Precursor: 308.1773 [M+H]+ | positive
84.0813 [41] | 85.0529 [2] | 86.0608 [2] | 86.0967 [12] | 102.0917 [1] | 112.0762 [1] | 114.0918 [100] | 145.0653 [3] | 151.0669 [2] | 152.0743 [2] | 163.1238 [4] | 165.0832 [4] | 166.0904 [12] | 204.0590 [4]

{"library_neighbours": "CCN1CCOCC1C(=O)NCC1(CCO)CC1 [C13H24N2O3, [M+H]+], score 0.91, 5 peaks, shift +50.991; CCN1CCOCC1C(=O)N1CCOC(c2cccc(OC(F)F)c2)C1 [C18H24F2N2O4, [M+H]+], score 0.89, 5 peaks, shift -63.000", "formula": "C16H22FN3O2", "smiles": "CCN1CCOC(C(=O)N2CCN(C)c3cc(F)ccc32)C1", "name": "1-(4-ethylmorpholine-2-carbonyl)-6-fluoro-4-methyl-1,2,3,4-tetrahydroquinoxaline", "instrument": "Bruker timsTOF Pro 2", "collision_energy": "40 eV", "ccs": "175.0"}
